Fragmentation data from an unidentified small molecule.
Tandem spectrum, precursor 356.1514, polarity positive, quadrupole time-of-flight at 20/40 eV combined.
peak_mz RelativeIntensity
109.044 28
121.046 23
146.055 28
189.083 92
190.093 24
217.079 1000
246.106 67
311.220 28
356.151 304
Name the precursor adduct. [M+H]+. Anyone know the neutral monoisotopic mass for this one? 355.1445. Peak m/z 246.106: C13H13FN3O+. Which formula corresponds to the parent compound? C18H18FN5O2. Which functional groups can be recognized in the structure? amide; benzene ring; pyrazole; aryl fluoride. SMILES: Cc1cc(C)n(-c2ccc(C(=O)NCc3nnc(C4CC4)o3)cc2F)n1. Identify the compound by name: N-[(5-cyclopropyl-1,3,4-oxadiazol-2-yl)methyl]-4-(3,5-dimethyl-1H-pyrazol-1-yl)-3-fluorobenzamide.
